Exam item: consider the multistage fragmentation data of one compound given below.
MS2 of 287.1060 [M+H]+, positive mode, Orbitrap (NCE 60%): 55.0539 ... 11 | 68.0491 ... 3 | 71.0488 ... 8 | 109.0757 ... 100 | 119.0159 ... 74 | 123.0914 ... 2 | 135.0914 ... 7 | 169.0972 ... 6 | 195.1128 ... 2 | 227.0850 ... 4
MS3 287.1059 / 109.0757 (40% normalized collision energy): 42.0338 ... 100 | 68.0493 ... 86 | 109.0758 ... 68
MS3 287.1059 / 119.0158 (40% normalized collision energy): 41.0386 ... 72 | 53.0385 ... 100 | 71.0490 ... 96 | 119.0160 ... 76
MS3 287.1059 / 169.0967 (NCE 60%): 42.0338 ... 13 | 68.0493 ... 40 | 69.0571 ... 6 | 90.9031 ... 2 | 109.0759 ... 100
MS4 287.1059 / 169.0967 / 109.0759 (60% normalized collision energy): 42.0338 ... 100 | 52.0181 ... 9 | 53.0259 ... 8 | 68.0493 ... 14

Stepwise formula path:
C12H19N2O4S+, minus C6H10O4S gives C6H9N2+
C12H19N2O4S+, minus C8H12N2O2 gives C4H7O2S+
C12H19N2O4S+, minus C4H6O2S gives C8H13N2O2+, minus C2H4O2 gives C6H9N2+
formula	C12H18N2O4S
smiles	Cc1nn(C2CCS(=O)(=O)C2)c(C)c1CCC(=O)O
